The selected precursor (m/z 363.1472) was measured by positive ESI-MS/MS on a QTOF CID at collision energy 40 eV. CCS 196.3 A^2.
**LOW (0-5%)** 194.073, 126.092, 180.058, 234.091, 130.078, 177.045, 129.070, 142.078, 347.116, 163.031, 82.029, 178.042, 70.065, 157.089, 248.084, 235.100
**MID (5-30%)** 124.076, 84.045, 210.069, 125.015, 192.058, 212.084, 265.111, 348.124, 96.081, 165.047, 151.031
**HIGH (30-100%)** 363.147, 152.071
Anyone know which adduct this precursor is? [M+H]+
Neutral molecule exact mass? 362.1397
Proposed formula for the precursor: C19H24ClN2O3+
What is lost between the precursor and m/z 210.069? C8H11NO2
Formula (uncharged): C19H23ClN2O3
What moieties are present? amide, alcohol, benzene ring, pyrrolidine, aryl chloride
Structure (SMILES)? Cc1nc(C(C)C)oc1C(=O)N1CC(CO)C(c2ccc(Cl)cc2)C1
Identify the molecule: [(3S,4R)-4-(4-chlorophenyl)-1-[4-methyl-2-(propan-2-yl)-1,3-oxazole-5-carbonyl]pyrrolidin-3-yl]methanol
